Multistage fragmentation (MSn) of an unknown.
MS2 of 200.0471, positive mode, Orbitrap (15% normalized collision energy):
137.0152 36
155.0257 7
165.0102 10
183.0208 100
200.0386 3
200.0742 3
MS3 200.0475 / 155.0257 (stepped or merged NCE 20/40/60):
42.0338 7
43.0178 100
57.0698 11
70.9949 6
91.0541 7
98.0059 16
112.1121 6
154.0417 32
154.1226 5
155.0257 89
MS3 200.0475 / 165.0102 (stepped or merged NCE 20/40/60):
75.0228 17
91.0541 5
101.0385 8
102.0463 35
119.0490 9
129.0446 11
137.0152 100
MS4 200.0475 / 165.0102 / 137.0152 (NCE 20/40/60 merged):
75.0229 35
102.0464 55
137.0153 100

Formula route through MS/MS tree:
C9H11ClNO2+, minus CH3NO gives C8H8ClO+
C9H11ClNO2+, minus H5NO gives C9H6ClO+, minus CO gives C8H6Cl+
{"adduct": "[M+H]+", "formula": "C9H10ClNO2", "name": "2-amino-2-(4-chlorophenyl)propanoic Acid", "smiles": "CC(N)(C(=O)O)c1ccc(Cl)cc1"}
